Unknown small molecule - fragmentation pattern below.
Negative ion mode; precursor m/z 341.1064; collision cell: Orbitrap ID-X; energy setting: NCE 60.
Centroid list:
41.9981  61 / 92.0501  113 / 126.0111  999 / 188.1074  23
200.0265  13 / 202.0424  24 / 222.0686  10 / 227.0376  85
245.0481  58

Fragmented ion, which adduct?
[M-H]-
Monoisotopic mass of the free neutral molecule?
342.1135
Composition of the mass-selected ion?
C19H18ClN2O2-
Fragmentation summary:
245.0481 C13H10ClN2O-, 227.0376 C13H8ClN2-, 126.0111 C6H5ClN-, 92.0501 C6H6N-, 41.9981 CNO-
How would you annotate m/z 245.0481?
C13H10ClN2O-
Assign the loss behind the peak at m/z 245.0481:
C6H8O
Motif-indicating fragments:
41.9981 = cyanate
Molecular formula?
C19H19ClN2O2
Count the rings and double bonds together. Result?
11
Key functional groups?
amide; benzene ring; aryl chloride
Compound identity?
N-(4-chlorophenyl)-2-[(cyclopentylcarbonyl)amino]benzamide
SMILES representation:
O=C(Nc1ccc(Cl)cc1)c1ccccc1NC(=O)C1CCCC1
